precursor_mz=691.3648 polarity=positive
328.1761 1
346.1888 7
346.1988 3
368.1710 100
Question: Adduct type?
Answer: [2M+H]+
Question: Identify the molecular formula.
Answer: C17H23N5O3
Question: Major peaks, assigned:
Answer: 346.1888 C17H24N5O3+
Question: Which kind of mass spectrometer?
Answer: Bruker timsTOF Pro 2
Question: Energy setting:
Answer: 20/40/60 eV combined
Question: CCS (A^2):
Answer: 262.8
